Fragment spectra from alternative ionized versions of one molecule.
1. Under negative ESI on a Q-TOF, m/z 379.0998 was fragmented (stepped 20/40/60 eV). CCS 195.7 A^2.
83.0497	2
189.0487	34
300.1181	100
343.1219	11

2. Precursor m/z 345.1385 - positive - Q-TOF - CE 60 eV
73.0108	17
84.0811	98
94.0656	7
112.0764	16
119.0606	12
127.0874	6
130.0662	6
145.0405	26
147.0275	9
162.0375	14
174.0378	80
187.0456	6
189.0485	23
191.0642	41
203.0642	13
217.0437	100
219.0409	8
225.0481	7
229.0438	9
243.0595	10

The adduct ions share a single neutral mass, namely 344.1304 from 379.0998 as [M+Cl]-, 344.1312 from 345.1385 as [M+H]+.
1. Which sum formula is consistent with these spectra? C17H20N4O2S
2. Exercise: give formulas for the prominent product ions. from the [M+H]+ precursor, 217.0437 C11H9N2OS+; 191.0642 C10H11N2S+; 189.0485 C10H9N2S+; 174.0378 C10H8NS+; 84.0811 C5H10N+
3. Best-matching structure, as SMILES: Cc1csc(-c2cccc(NC(=O)C3CCCN(C(N)=O)C3)c2)n1
